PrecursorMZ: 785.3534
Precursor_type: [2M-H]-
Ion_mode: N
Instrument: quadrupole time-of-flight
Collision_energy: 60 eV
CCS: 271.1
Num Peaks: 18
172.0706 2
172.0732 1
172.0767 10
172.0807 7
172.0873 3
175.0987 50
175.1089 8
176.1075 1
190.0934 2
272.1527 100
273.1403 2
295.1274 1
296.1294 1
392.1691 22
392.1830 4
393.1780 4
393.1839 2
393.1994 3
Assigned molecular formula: C21H23N5O3. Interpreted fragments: 272.1527 C14H18N5O-; 175.0987 C9H11N4-; 172.0767 C11H10NO-. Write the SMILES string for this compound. CC(C)c1nnc2ccc(NC(=O)C3CCCN3C(=O)c3ccccc3O)cn12. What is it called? 1-(2-hydroxybenzoyl)-N-[3-(propan-2-yl)-[1,2,4]triazolo[4,3-a]pyridin-6-yl]pyrrolidine-2-carboxamide.
